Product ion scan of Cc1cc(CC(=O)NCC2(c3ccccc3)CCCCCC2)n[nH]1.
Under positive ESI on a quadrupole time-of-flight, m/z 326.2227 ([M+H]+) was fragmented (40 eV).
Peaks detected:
strong (>30%): 91.0547 95.0609 123.0557
medium (5-30%): 83.0861 105.0704 131.0859 140.0823
weak (<5%): 109.1017 117.0703
CCS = 186.7
